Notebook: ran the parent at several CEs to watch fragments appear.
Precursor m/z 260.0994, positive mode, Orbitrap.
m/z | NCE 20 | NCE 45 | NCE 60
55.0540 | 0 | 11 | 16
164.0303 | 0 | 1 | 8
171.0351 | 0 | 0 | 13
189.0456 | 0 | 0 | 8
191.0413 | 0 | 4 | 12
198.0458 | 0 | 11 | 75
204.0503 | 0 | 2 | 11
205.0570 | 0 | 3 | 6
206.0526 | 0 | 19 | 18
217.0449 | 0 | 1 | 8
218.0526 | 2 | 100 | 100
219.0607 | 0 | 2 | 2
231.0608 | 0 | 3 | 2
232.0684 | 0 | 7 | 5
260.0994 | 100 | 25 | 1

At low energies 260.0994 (C14H12F2N3+) dominates the spectrum; 218.0526 (C11H6F2N3+) does so at high energies.
What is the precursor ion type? [M+H]+
Write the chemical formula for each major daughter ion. 218.0526 C11H6F2N3+; 206.0526 C10H6F2N3+; 198.0458 C11H5FN3+; 191.0413 C10H5F2N2+; 171.0351 C10H4FN2+; 55.0540 C4H7+
Neutral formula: C14H11F2N3
Structure, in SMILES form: N#Cc1cnc2c(F)cc(F)cc2c1N1CCCC1
